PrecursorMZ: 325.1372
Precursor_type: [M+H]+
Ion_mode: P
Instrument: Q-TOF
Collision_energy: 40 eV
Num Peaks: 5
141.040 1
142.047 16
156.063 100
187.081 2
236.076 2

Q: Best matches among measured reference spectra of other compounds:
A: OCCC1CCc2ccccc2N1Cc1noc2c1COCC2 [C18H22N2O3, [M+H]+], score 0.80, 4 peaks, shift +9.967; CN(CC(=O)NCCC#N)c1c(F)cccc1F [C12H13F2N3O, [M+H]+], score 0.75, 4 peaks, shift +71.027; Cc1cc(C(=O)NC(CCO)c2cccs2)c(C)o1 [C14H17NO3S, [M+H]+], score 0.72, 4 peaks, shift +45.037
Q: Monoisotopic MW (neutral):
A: 324.1285
Q: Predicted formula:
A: C16H18F2N2O3
Q: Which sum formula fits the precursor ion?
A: C16H19F2N2O3+
Q: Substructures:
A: alcohol; aniline nitrogen; benzene ring; aryl fluoride
Q: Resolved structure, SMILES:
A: OCCCN(Cc1noc2c1COCC2)c1ccc(F)c(F)c1
